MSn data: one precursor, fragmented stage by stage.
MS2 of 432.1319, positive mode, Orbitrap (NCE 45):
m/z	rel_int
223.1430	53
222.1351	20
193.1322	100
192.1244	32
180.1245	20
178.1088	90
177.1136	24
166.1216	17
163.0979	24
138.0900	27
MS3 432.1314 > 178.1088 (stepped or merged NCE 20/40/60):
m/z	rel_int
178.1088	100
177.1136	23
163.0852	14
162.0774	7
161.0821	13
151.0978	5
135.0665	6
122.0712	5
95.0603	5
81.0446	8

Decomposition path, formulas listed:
C17H21F3N5O3S+ -(C9H9F3O3S)-> C8H12N5+
Question: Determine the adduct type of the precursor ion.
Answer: [M+H]+
Question: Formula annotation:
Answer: C17H20F3N5O3S
Question: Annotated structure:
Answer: CN(C)c1nc(N2CCOCC2)ncc1NS(=O)(=O)c1cccc(C(F)(F)F)c1
